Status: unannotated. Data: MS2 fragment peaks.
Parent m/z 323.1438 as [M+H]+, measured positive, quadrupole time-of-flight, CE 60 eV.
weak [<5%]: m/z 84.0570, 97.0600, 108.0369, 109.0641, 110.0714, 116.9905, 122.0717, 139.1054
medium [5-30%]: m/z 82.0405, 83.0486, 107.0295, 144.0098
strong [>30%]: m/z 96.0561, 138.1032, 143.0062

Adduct [M+H]+ -> M = 323.1438 - 1.0073 = 322.1365 Da
44 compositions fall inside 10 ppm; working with C16H20ClFN4 (+1.5 ppm; RDBE 8).
Breaking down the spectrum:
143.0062 C7H5ClF+, loss of C9H16N4
138.1032 C7H12N3+, loss of C9H9ClFN
107.0295 C7H4F+, loss of C9H17ClN4
96.0561 C4H6N3+, loss of C12H15ClFN
83.0486 C3H5N3+, loss of C13H16ClFN
82.0405 C3H4N3+, loss of C13H17ClFN
Putative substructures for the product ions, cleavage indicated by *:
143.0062 *Cc1c(F)cccc1Cl
138.1032 *c1nnc2n1CCCCC2
107.0295 *Cc1c(*)cccc1F
Conclusion: [(2-chloro-6-fluorophenyl)methyl][(1R)-1-{5H,6H,7H,8H,9H-[1,2,4]triazolo[4,3-a]azepin-3-yl}ethyl]amine, C16H20ClFN4, CC(NCc1c(F)cccc1Cl)c1nnc2n1CCCCC2.
